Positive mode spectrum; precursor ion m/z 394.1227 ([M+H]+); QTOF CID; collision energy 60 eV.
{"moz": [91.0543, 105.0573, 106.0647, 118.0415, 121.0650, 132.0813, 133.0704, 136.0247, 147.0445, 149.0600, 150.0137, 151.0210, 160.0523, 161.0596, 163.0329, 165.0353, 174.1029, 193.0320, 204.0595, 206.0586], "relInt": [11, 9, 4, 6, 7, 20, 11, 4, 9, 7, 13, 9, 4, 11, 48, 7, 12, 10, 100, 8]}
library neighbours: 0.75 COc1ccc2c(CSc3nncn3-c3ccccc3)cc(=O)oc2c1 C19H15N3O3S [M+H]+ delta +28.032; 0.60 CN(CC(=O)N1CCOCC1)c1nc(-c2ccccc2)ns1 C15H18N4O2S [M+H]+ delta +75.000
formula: C21H19N3O3S
precursor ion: C21H20N3O3S+
fragments: 204.0595 C10H10N3S+; 174.1029 C10H12N3+; 91.0543 C7H7+
groups: methoxy, thioether, benzene ring
smiles: COc1ccc2c(CSc3nnc(C)n3-c3ccc(C)cc3)cc(=O)oc2c1
